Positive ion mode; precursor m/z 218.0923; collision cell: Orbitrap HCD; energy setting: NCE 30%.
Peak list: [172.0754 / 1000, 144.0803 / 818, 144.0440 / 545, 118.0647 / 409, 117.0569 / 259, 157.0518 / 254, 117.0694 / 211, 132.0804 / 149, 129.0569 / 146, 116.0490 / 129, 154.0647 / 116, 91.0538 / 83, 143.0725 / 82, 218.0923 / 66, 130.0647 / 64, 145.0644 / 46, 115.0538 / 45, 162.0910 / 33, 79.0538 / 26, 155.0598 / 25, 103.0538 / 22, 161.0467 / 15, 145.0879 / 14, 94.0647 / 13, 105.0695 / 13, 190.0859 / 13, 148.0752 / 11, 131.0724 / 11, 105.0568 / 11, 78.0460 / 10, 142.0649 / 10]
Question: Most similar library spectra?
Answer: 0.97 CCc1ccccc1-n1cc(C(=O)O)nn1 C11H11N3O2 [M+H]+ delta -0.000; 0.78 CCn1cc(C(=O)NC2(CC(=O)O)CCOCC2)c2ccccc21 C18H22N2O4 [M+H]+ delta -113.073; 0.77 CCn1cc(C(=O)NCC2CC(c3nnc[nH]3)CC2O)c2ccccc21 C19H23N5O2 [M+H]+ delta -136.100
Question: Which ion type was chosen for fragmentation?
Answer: [M+H]+
Question: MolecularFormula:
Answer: C11H11N3O2
Question: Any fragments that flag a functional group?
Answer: 91.0538 = benzyl/tropylium
Question: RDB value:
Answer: 8
Question: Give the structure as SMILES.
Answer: CCc1ccc(-n2cc(C(=O)O)nn2)cc1
